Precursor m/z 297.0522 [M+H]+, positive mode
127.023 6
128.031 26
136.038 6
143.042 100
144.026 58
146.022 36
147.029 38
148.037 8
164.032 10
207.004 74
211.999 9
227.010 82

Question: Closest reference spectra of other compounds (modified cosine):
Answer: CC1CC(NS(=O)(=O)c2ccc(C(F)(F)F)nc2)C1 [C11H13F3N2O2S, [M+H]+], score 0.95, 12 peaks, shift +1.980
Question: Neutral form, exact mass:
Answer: 296.0442
Question: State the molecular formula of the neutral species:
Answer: C10H11F3N2O3S
Question: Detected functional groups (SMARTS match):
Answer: sulfonamide; pyridine; trifluoromethyl
Question: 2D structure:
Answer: C1(NS(=O)(=O)c2ccc(C(F)(F)F)nc2)CCOC1
Question: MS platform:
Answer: Bruker timsTOF Pro 2
Question: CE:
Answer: 40 eV
Question: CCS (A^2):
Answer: 157.8
